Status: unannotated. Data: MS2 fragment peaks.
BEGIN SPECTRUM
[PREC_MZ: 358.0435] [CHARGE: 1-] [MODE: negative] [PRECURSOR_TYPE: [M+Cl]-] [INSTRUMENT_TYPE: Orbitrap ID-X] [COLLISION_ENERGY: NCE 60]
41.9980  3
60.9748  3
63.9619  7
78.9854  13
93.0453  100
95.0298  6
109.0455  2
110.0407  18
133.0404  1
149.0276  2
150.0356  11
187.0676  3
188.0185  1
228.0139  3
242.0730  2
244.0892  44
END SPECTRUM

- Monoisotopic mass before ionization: 323.0740
- Which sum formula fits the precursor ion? C14H14ClFN3O3S-
- Assigned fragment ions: 244.0892 C13H11FN3O-, 150.0356 C8H5FNO-, 110.0407 C6H5FN-, 93.0453 C5H5N2-, 78.9854 CH3O2S-
- Determine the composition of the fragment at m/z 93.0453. C5H5N2-
- Which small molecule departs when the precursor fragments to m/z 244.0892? CH3ClO2S
- So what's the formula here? C14H14FN3O3S
- Ring/double-bond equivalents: 9
- Identify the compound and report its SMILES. CS(=O)(=O)N(CC(=O)Nc1cccnc1)c1cccc(F)c1
